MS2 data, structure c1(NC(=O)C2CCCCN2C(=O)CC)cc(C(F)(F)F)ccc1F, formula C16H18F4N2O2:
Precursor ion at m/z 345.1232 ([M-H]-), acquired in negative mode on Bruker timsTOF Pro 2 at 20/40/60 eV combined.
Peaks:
strong (>30%): 175.0252 325.1177 [C16H16F3N2O2-]
medium (5-30%): 146.0049 156.0265 166.0109 [C8H2F2NO-] 186.0171 [C8H3F3NO-] 269.0902 [C13H12F3N2O-] 289.0957 305.1105 [C16H15F2N2O2-] 345.1230 [C16H17F4N2O2-]
weak (<5%): 98.0028 116.0138 [C7H2NO-] 285.1022 [C14H13F4N2-]
Collision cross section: 187.3
